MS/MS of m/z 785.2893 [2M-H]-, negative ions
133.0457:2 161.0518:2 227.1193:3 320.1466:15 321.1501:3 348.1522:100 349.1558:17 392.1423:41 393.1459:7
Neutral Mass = 393.1489
Formula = C22H20FN3O3
Smiles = O=C(c1c[nH]nc1-c1ccc(F)cc1)N1CCC(C(=O)O)(c2ccccc2)CC1
Instrument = Bruker timsTOF Pro 2
Collision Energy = stepped 20/40/60 eV
Ccs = 279.9
